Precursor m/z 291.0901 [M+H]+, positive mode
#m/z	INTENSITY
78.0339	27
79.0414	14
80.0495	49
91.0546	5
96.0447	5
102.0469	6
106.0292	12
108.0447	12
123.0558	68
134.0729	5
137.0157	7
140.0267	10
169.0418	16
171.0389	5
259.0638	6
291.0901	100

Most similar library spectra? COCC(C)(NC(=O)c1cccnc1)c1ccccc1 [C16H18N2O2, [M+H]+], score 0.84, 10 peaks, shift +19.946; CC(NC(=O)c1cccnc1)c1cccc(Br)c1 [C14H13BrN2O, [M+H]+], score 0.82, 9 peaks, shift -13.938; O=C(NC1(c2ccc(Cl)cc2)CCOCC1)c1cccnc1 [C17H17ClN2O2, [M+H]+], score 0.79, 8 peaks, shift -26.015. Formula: C15H15ClN2O2. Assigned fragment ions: 169.0418 C9H10ClO+; 140.0267 C7H7ClN+; 123.0558 C6H7N2O+; 108.0447 C6H6NO+; 106.0292 C6H4NO+; 80.0495 C5H6N+; 79.0414 C5H5N+; 78.0339 C5H4N+. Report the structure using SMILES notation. COCC(NC(=O)c1cccnc1)c1ccc(Cl)cc1. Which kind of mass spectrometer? Bruker timsTOF Pro 2. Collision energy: 20/40/60 eV combined. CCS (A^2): 178.3.
